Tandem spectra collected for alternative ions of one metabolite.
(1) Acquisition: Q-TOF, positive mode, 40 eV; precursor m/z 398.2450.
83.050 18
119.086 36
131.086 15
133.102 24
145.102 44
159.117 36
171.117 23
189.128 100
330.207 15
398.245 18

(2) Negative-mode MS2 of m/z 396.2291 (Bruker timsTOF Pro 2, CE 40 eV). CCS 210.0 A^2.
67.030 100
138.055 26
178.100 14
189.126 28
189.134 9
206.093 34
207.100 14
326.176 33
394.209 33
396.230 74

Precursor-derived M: 397.2377 from 398.2450 as [M+H]+; 397.2364 from 396.2291 as [M-H]-.
Provide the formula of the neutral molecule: C23H31N3O3. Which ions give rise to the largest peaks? from the [M-H]- precursor, 207.100 C12H15O3-, 206.093 C10H12N3O2-, 138.055 C7H8NO2-, 67.030 C3H3N2-. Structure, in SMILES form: Cc1ccc(C2(C(=O)NC3CC(Cn4ccnc4)CC3O)CCOCC2)cc1C. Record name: rac-4-(3,4-dimethylphenyl)-N-[(1R,2R)-2-hydroxy-4-[(1H-imidazol-1-yl)methyl]cyclopentyl]oxane-4-carboxamide.
